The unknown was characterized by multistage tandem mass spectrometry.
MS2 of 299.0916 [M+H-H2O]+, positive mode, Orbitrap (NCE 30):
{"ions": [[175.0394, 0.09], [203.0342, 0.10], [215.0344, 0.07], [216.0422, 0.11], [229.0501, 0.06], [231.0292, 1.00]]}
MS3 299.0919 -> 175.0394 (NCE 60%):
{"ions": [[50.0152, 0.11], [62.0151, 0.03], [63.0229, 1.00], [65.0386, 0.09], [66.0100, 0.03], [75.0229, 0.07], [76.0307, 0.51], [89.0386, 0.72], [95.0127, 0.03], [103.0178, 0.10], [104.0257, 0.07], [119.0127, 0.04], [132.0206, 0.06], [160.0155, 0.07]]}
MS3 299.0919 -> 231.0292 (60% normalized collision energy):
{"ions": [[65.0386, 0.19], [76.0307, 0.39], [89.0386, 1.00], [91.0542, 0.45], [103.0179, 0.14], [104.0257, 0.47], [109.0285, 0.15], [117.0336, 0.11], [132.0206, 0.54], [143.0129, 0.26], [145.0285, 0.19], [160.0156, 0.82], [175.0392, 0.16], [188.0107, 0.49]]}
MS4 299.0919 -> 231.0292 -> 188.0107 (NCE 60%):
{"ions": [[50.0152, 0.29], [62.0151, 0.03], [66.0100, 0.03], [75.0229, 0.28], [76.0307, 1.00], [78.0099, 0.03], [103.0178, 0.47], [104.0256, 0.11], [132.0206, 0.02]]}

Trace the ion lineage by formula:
C17H15O5+ -(C7H8O2)-> C10H7O3+
C17H15O5+ -(C5H8)-> C12H7O5+ -(C2H3O)-> C10H4O4+
Neutral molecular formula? C17H16O6
What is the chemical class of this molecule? Furanocoumarins
Best-matching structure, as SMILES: C=C(C)C(O)COc1c2ccoc2c(OC)c2oc(=O)ccc12
Record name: Apaensin
